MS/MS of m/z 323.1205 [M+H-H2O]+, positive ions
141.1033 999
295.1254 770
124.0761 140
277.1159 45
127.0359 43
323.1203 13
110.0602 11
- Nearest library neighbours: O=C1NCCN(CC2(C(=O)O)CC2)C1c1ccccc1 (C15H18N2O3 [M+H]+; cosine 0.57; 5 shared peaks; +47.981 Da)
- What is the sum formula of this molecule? C16H18F2N2O4
- formula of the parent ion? C16H17F2N2O3+
- What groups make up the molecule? carboxylic acid, amide, benzene ring, piperidine, aryl fluoride
- Suggested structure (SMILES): CNC(=O)C1CCC(C(=O)O)N(C(=O)Cc2cccc(F)c2F)C1
- Instrument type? Bruker timsTOF Pro 2
- Energy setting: 20 eV
- CCS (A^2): 169.1
